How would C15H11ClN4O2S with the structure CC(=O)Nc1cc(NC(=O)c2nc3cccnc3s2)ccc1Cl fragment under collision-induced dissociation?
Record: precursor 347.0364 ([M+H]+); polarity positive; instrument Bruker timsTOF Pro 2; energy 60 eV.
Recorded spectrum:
mz = [90.0341,103.0299,107.9911,126.0111,134.0482,135.0019,137.0175,169.0172];
i = [13,58,28,12,26,100,51,11];
assignment = ["C6H4N+","C6H3N2+","","C6H5ClN+","","C6H3N2S+","C6H5N2S+",""]
CCS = 189.5
